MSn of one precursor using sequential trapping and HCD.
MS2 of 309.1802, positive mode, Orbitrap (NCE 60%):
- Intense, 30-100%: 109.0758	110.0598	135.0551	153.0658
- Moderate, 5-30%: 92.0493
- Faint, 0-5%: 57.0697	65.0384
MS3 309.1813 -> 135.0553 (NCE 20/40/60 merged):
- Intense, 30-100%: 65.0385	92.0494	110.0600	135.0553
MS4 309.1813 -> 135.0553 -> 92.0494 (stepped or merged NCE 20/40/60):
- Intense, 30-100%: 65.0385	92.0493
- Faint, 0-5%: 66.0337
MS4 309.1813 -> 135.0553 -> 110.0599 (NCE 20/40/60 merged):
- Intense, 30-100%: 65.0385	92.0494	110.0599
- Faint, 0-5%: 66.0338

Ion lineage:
C16H25N2O4+ -(C9H18O3)-> C7H7N2O+ -(CHNO)-> C6H6N+
1. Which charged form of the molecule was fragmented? [M+H]+
2. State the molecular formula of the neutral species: C16H24N2O4
3. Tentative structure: Cc1cccc(N(C(=O)OC(C)(C)C)C(=O)OC(C)(C)C)n1
